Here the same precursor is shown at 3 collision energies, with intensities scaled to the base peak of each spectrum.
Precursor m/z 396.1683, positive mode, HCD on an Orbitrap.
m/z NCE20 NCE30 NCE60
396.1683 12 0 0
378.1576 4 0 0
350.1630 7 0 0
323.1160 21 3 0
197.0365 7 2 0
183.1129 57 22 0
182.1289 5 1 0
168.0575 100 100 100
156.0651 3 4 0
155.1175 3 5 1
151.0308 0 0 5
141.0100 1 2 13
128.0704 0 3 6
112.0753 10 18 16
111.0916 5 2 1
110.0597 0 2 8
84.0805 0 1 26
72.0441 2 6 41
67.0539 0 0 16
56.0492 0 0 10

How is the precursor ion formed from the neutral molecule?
[M+H]+
Which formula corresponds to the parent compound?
C19H26ClN3O4
Compound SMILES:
CCC(NC(=O)C1CCN(C(=O)N(C)C)CC1)(C(=O)O)c1ccc(Cl)cc1
